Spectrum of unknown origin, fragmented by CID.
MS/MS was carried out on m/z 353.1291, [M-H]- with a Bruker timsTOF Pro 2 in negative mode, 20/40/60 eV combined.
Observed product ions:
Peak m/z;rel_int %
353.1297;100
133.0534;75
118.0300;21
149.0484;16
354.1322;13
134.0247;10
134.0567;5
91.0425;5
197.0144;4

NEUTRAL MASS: 354.1362
PRECURSOR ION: C15H21N4O4S-
FRAGMENTS: 118.0300 C7H4NO-; 91.0425 C6H5N-
FORMULA: C15H22N4O4S
RDBE: 7
GROUPS: amide; sulfonamide; urea; benzene ring; piperazine
NAME: 4-(4-acetamidobenzenesulfonyl)-N,N-dimethylpiperazine-1-carboxamide
SMILES: CC(=O)Nc1ccc(S(=O)(=O)N2CCN(C(=O)N(C)C)CC2)cc1
